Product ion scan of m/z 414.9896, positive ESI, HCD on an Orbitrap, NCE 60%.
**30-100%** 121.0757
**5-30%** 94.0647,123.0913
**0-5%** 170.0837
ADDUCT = [M+H]+
FORMULA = C15H14N2O4S4
SMILES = Cc1cccc(NS(=O)(=O)c2cccs2)c1NS(=O)(=O)c1cccs1
